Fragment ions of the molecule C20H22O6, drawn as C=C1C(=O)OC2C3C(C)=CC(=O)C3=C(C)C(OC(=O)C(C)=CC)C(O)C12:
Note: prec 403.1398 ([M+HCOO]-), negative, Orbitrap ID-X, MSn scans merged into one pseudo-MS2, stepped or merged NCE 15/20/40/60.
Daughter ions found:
#m/z (Th);int;label
44.9980;45;CHO2-
99.0451;8;C5H7O2-
157.0659;6;C11H9O-
170.0737;7;C12H10O-
184.0891;7;C13H12O-
185.0969;26;C13H13O-
195.0811;4;C14H11O-
197.0604;4;C13H9O2-
198.0682;11;C13H10O2-
213.0915;100;C14H13O2-
257.0807;17;C15H13O4-
357.1318;5;
